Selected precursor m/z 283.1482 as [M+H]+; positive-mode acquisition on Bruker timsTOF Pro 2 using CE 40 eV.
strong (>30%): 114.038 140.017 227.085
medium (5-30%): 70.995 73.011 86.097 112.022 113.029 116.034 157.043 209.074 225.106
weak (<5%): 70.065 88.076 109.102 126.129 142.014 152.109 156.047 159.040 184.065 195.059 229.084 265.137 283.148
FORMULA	C14H22N2O2S
SMILES	Cc1nc(C)c(C(=O)NC2CC(C)(C)OC2(C)C)s1
